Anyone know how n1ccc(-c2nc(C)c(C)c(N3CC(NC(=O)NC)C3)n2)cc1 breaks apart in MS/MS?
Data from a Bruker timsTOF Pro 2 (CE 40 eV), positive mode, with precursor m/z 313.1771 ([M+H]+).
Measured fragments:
**Major [above 30% of base peak]** 213.114, 201.114
**Moderate [5-30%]** 282.135, 239.129, 227.129, 184.087, 143.061, 113.071
Collision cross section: 179.0
